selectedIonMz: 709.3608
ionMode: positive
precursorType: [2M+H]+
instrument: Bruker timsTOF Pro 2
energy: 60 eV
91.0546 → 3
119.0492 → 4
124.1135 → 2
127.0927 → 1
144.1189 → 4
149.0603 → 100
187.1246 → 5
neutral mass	354.1755
formula	C18H24F2N2O3
diagnostic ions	91.0546 = benzyl/tropylium
rdbe	7
smiles	CC(NC(=O)NC(C)C1CCC(F)(F)CC1)c1ccc2c(c1)OCO2
